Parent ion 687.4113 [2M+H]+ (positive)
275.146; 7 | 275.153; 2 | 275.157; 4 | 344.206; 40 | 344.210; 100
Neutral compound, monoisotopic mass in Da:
343.2008
Give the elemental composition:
C18H25N5O2
Instrument:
Bruker timsTOF Pro 2
Which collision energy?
40 eV
Collision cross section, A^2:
251.0
